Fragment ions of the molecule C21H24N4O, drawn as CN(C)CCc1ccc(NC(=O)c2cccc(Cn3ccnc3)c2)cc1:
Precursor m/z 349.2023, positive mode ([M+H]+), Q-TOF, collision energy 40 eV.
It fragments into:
        m/z (Th)    INTENSITY (%)       assignment
         91.0546               12            C7H7+
        118.0418                7
        119.0496               82           C8H7O+
        121.0653                8           C8H9O+
        131.0492               10           C9H7O+
        146.0604                9          C9H8NO+
        157.0764               11         C10H9N2+
        185.0713               63        C11H9N2O+
        208.0767               10        C14H10NO+
        218.0975               34         C16H12N+
        221.0845               12
        235.1000               10
        236.1072              100        C16H14NO+
        238.1220               12        C16H16NO+
        270.1355               10
        304.1452               47       C19H18N3O+
